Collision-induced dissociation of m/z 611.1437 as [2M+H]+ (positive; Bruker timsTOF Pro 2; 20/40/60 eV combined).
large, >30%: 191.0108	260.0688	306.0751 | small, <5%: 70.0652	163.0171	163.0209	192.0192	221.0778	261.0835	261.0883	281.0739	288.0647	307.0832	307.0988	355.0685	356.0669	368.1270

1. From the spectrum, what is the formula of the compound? C13H11F4NO3
2. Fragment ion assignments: 306.0751 C13H12F4NO3+; 260.0688 C12H10F4NO+; 192.0192 C8H4F4O+
3. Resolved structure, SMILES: FC(F)(F)c1cc(F)cc(C(=O)N2CCCC2C(=O)O)c1
